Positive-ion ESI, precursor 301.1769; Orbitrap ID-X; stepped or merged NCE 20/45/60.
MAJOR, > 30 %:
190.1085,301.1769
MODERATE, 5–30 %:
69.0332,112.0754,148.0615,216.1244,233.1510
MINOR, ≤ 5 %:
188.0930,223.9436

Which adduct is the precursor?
[M+H]+
MolecularFormula:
C15H20N6O
Best-matching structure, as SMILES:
O=C(NCCn1ncc2c(N3CCCC3)ncnc21)C1CC1
